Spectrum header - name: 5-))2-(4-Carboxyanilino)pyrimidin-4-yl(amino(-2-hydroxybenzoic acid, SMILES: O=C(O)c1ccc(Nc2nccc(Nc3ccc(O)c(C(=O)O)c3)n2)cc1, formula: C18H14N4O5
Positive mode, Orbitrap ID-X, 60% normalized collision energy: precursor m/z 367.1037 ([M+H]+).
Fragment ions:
108.0439 95
159.0548 77
196.0501 86
247.0972 52
249.1128 60
275.0923 60
293.1028 100
321.0976 54
